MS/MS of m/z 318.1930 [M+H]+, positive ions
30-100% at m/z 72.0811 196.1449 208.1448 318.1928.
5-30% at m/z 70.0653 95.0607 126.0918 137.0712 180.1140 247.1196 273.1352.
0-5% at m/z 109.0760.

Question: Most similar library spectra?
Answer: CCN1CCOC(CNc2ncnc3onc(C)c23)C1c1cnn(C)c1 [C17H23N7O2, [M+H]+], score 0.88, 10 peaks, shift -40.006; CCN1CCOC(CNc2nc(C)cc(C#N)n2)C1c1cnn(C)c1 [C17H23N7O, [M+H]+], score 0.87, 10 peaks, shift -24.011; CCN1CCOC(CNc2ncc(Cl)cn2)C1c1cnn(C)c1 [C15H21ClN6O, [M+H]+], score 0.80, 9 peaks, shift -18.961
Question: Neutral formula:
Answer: C16H23N5O2
Question: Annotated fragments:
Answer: 273.1352 C14H17N4O2+; 247.1196 C12H15N4O2+; 208.1448 C11H18N3O+; 196.1449 C10H18N3O+; 180.1140 C9H14N3O+; 137.0712 C7H9N2O+; 126.0918 C7H12NO+; 72.0811 C4H10N+
Question: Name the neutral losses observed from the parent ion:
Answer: C2H7N (dimethylamine or ethylamine) to 273.1352
Question: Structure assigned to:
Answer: N-{[(2S,3S)-4-ethyl-3-(1-methyl-1H-pyrazol-4-yl)morpholin-2-yl]methyl}-1H-pyrrole-2-carboxamide
Question: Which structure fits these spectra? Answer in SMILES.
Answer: C1(CNC(=O)c2ccc[nH]2)OCCN(CC)C1c1cnn(C)c1
Question: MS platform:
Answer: Bruker timsTOF Pro 2
Question: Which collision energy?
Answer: 20 eV
Question: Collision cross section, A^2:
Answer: 174.8
